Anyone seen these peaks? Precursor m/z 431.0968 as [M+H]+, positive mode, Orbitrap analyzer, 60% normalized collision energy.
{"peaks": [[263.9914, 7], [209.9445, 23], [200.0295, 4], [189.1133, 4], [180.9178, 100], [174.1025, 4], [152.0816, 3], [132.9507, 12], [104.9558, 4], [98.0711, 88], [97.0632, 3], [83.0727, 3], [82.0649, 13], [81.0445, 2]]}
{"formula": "C17H23ClN4O3S2", "precursor_ion": "C17H24ClN4O3S2+", "fragments": "263.9914 C9H11ClNO2S2+, 209.9445 C5H5ClNO2S2+, 189.1133 C10H13N4+, 180.9178 C4H2ClO2S2+, 174.1025 C10H12N3+, 98.0711 C4H8N3+, 82.0649 C5H8N+", "smiles": "Cc1cc(NC(=O)C2CCN(S(=O)(=O)c3ccc(Cl)s3)CC2)n(C(C)C)n1"}
